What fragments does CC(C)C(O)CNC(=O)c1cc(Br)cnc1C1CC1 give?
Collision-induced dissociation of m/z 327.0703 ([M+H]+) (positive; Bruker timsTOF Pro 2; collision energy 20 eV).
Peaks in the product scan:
# tall (over 30%)
327.0705; 223.9707; 252.9968
# medium (5 to 30%)
240.9974; 309.0604; 195.9755
# short (up to 5%)
267.0136; 241.9801
Collision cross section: 173.8
